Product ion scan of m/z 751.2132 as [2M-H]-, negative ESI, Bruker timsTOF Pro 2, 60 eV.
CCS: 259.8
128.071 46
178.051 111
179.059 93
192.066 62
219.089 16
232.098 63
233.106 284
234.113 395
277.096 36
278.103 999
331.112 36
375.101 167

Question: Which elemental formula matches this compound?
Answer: C18H20N2O5S
Question: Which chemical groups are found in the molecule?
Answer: carboxylic acid, amide, methoxy, benzene ring, piperidine, thiazole
Question: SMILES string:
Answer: COc1cc(C(=O)N2CCCC(C(=O)O)C2)ccc1OCc1cscn1
